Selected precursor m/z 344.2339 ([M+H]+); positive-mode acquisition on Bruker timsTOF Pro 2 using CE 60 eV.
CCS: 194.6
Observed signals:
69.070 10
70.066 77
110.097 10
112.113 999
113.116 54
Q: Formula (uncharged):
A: C20H29N3O2
Q: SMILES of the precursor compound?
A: CC1CCN(CC(=O)Nc2ccccc2C(=O)NC2CCCC2)CC1
